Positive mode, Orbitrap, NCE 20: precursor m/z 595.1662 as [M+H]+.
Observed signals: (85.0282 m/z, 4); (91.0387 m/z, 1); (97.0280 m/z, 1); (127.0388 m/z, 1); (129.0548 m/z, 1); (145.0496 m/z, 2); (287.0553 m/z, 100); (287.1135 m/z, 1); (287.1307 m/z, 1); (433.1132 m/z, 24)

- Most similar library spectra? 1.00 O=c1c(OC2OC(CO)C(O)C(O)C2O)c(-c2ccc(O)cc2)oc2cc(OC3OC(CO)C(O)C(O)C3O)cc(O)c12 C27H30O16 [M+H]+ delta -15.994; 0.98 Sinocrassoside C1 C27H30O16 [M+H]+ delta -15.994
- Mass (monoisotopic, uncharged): 594.1585
- Which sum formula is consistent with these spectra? C27H30O15
- Write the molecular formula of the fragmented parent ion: C27H31O15+
- Give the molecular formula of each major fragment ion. 433.1132 C21H21O10+; 287.0553 C15H11O6+; 85.0282 C4H5O2+
- Structural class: Flavonoid glycosides
- Translate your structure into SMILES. CC1OC(Oc2cc(O)c3c(=O)c(OC4OC(CO)C(O)C(O)C4O)c(-c4ccc(O)cc4)oc3c2)C(O)C(O)C1O
- What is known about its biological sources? Vicia faba, Arabidopsis thaliana, Sinocrassula indica, Cleome droserifolia, among others
